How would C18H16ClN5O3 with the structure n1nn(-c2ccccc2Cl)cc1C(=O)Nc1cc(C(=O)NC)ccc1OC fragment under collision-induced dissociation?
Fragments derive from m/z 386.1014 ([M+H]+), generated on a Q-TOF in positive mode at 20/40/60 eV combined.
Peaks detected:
# major
178.0060	327.0540	343.0722	355.0600
# moderate
138.0112	140.0267	150.0111	164.0713	176.0352	249.0667	299.0588	301.0745
CCS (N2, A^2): 199.7
